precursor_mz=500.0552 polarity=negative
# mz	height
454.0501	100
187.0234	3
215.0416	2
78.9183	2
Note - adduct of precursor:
[M+HCOO]-
State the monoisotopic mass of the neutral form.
455.0569
Chemical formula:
C18H17BrF3N5O
Assign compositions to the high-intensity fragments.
454.0501 C18H16BrF3N5O-, 187.0234 C6H2F3N4-
Inferred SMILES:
FC(F)(F)c1nnc2ccc(NCC3(c4cccc(Br)c4)CCOCC3)nn12
Instrument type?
Orbitrap ID-X
CE:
NCE 20%
